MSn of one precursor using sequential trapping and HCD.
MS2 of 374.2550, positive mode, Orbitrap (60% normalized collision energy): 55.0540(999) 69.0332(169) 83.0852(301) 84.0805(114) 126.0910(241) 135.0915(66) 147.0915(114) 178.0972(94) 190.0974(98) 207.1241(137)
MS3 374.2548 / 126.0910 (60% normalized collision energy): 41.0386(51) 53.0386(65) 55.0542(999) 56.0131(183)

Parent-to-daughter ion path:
C20H32N5O2+, minus C13H20N4O gives C7H12NO+
{"adduct": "[M+H]+", "formula": "C20H31N5O2", "smiles": "CC1CCN(C(=O)N2CC(CNC(=O)C3CC3)C(c3cncn3C)C2)CC1"}
